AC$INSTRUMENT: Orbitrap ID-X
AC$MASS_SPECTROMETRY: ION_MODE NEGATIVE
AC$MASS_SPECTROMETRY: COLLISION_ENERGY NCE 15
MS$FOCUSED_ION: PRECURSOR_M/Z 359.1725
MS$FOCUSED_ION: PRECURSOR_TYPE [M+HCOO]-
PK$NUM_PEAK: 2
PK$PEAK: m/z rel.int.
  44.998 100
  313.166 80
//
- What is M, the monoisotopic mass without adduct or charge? 314.1743
- formula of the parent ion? C18H23N4O4-
- Top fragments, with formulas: 313.166 C17H21N4O2-
- Assignment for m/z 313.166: C17H21N4O2-
- Annotated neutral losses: CH2O2 (formic acid from the adduct) to 313.166
- Which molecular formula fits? C17H22N4O2
- Ring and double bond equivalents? 9
- Key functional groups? amide, alcohol, aniline nitrogen, benzene ring, pyrimidine
- Putative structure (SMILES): CCC(C)C(CO)NC(=O)c1cccc(Nc2ncccn2)c1
